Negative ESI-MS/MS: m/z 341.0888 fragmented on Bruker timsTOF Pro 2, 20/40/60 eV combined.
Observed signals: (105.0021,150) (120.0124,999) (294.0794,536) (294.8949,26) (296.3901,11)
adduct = [M-H]-
candidate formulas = C14H16F2N4O2S (-0.4 ppm), C11H15ClN8O3 (+1.5 ppm), C22H12F2N2 (-2.3 ppm), C12H18N6O2S2 (+8.2 ppm); 88 CHNOPSFCl formulas within 10 ppm
formula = C14H16F2N4O2S
precursor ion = C14H15F2N4O2S-
fragments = 120.0124 C3H6NO2S-, 105.0021 C3H5O2S-
smiles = CC(c1ccc(F)cc1F)n1cc(CNS(=O)(=O)C2CC2)nn1
